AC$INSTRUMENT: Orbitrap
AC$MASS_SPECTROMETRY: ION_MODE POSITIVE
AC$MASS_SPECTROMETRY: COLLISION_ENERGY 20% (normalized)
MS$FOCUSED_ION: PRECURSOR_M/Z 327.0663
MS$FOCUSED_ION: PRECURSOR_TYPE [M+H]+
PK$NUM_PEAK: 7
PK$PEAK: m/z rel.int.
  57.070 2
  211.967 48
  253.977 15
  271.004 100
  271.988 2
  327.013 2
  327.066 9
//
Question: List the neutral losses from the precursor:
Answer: C4H8 (butene) to 271.004
Question: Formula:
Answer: C15H16Cl2N2O2
Question: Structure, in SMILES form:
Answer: Cc1onc(-c2c(Cl)cccc2Cl)c1C(=O)NC(C)(C)C
Question: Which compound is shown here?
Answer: N-tert-butyl-3-(2,6-dichlorophenyl)-5-methyl-1,2-oxazole-4-carboxamide
